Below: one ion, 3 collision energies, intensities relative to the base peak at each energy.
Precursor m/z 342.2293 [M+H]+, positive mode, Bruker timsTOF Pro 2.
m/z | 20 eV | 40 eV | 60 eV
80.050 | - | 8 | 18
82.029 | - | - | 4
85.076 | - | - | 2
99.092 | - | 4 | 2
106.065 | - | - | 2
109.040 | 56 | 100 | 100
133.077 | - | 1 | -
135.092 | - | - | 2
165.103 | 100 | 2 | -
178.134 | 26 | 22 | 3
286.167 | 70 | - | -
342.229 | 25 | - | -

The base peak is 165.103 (C9H13N2O+) when the collision energy is low and 109.040 (C5H5N2O+) when it is high.
Question: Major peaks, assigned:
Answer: 286.167 C15H20N5O+; 178.134 C10H16N3+; 165.103 C9H13N2O+; 109.040 C5H5N2O+; 80.050 C5H6N+
Question: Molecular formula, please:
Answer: C19H27N5O
Question: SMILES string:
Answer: Cc1c(C(=O)N2CCN(Cc3ccncc3)CC2)cnn1C(C)(C)C
